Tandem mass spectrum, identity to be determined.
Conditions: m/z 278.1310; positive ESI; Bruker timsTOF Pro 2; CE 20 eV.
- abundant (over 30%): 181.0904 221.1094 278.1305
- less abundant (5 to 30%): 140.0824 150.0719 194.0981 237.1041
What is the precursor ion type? [M+H]+
Composition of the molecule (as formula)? C14H16FN3O2
Structure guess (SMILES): Cc1nonc1CN1CCOC(c2ccc(F)cc2)C1
